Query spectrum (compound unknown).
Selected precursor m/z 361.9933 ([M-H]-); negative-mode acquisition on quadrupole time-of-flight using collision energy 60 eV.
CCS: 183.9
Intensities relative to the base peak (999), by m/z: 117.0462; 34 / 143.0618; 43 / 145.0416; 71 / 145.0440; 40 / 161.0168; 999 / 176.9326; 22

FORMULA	C16H11Cl2N3OS
SMILES	O=C(CSc1ncnc2ccccc12)Nc1c(Cl)cccc1Cl
